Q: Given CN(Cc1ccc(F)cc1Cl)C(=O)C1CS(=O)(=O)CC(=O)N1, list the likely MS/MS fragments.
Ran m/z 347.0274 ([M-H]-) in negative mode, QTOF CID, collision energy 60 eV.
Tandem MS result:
strong (>30%): 110.0242 [C5H4NO2-] 78.9843 63.9621 [O2S-]
medium (5-30%): 110.0600 93.0005 [C2H5O2S-] 79.9805
CCS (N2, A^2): 192.6
